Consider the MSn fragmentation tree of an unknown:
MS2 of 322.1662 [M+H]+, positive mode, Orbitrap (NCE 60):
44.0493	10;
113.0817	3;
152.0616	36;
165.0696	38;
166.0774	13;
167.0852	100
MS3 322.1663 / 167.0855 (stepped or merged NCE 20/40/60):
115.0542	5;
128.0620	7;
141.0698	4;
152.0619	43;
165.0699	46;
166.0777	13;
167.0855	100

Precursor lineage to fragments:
C18H20N5O+, minus C5H9N5O gives C13H11+
- What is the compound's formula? C18H19N5O
- Putative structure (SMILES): O=C(NCCn1nccn1)NC(c1ccccc1)c1ccccc1
